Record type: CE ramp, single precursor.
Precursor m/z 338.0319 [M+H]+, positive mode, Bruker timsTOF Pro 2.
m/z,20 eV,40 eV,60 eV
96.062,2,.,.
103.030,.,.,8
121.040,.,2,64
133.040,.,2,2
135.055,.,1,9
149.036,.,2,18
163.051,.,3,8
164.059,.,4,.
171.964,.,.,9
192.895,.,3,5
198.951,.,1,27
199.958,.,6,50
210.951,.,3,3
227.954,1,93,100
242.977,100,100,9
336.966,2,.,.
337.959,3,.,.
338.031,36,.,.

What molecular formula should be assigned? C11H14BrF2N3O2
Structure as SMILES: COc1ncc(NC(=O)N(C)CC(F)F)c(C)c1Br
Common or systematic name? 1-(5-bromo-6-methoxy-4-methylpyridin-3-yl)-3-(2,2-difluoroethyl)-3-methylurea
